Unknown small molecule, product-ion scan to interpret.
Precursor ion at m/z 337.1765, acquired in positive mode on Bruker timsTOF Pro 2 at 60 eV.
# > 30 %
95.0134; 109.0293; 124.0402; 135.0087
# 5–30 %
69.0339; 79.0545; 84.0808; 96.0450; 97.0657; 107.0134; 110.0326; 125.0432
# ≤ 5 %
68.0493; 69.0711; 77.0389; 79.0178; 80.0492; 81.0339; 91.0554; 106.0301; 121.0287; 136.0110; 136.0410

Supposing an [M+H]+ ion, M works out to 337.1765 - 1.0073 = 336.1692 Da.
Considering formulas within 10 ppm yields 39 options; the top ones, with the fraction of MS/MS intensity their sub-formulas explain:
C17H24N2O5 +2.1 ppm, 98%
C15H26F2N2O2S +2.7 ppm, 97%
C15H21FN6O2 -5.3 ppm, 97%
C16H25N4O2P -6.8 ppm, 95%
Tied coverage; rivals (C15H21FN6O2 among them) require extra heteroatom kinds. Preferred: C17H24N2O5, +2.1 ppm, RDBE 7.
Product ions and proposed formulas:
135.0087 C7H3O3+, loss of C10H22N2O2
124.0402 C6H6NO2+, loss of C11H19NO3
109.0293 C6H5O2+, loss of C11H20N2O3
107.0134 C6H3O2+, loss of C11H22N2O3
97.0657 C6H9O+, loss of C11H16N2O4
96.0450 C5H6NO+, loss of C12H19NO4
95.0134 C5H3O2+, loss of C12H22N2O3
84.0808 C5H10N+, loss of C12H15NO5
69.0339 C4H5O+, loss of C13H20N2O4
Which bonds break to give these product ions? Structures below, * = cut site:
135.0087 *C(=O)Cc1occc1C(*)=O
124.0402 *c1ccoc1CC(N)=O
97.0657 *CC1(*)CCCOC1
95.0134 *C(=O)c1ccoc1*
So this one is 2-(3-{2,2-dimethyl-1,8-dioxa-4-azaspiro[5.5]undecane-4-carbonyl}furan-2-yl)acetamide, C17H24N2O5, with SMILES CC1(C)CN(C(=O)c2ccoc2CC(N)=O)CC2(CCCOC2)O1.
